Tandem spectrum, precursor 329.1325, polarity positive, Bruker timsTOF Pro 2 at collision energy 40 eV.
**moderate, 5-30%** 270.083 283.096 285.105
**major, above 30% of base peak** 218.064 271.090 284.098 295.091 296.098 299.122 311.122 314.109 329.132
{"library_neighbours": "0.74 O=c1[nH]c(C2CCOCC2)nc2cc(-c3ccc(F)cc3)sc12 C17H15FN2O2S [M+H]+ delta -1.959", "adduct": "[M+H]+", "candidate_formulas": "C18H20N2O2S (+2.1 ppm), C10H25ClN6S2 (-5.6 ppm), C20H21ClO2 (+6.8 ppm); 60 CHNOPSFCl formulas within 10 ppm", "formula": "C18H20N2O2S", "fragments": "314.109 C17H18N2O2S+, 311.122 C18H19N2OS+, 296.098 C17H16N2OS+, 271.090 C15H15N2OS+, 218.064 C12H12NOS+", "rdbe": "10", "groups": "lactam; benzene ring; thiazole", "smiles": "CC1(C)C(=O)Nc2ccc(-c3csc(C4CCOCC4)n3)cc21"}
